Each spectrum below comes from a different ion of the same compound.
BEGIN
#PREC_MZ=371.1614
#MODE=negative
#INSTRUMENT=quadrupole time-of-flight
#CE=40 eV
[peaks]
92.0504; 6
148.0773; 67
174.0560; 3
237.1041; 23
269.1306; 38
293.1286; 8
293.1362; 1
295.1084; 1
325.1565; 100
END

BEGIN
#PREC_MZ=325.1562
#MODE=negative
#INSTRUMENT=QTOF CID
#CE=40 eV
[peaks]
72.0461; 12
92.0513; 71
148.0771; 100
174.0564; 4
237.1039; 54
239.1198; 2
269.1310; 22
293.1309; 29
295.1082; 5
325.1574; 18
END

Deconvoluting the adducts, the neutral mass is 326.1632 from 371.1614 as [M+HCOO]-, 326.1635 from 325.1562 as [M-H]-.
Question: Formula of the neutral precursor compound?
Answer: C19H22N2O3
Question: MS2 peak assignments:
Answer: from the [M-H]- precursor, 293.1309 C18H17N2O2-; 269.1310 C16H17N2O2-; 237.1039 C15H13N2O-; 148.0771 C9H10NO-; 92.0513 C6H6N-
Question: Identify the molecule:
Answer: N-[3-(1-methoxyethyl)phenyl]-3-propanamidobenzamide
Question: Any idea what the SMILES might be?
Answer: CCC(=O)Nc1cccc(C(=O)Nc2cccc(C(C)OC)c2)c1
